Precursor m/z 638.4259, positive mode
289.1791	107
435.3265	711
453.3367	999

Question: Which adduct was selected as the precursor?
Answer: [M+NH4]+
Question: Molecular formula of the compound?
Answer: C35H56O9
Question: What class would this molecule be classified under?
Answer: Steroidal glycosides
Question: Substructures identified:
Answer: carboxylic acid; alcohol; glycoside; steroid-type tetracycle
Question: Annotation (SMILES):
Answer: CC(=CCCC(C)C1CC(O)C2(C)C3CCC4C(C)(C)C(OC5OCC(O)C(O)C5O)CCC45CC35CC(O)C12C)C(=O)O
Question: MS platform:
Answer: Orbitrap ID-X
Question: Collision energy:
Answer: 15% (normalized)
